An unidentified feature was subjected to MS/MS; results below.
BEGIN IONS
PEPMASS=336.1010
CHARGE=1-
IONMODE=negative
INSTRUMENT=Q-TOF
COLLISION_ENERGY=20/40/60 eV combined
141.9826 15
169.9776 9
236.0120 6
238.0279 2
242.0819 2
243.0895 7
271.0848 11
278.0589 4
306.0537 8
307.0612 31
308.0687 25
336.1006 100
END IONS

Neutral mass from [M-H]-: 336.1010 + 1.0073 = 337.1083 Da.
formula_candidates=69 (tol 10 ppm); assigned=C17H20ClNO4; error=+0.6 ppm; rdbe=8
Fragment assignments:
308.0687 C15H15ClNO4-, loss of ethylene (C2H4)
307.0612 C15H14ClNO4-, loss of C2H5
306.0537 C15H13ClNO4-, loss of C2H6
271.0848 C15H13NO4-, loss of C2H6Cl
243.0895 C14H13NO3-, loss of C3H6ClO
169.9776 C7H3ClO3-, loss of C10H16NO
141.9826 C6H3ClO2-, loss of C11H16NO2
The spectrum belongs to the C17H20ClNO4 compound CCOc1cc(C(=O)N2CC3CC4CC3C2C4O)cc(Cl)c1O.
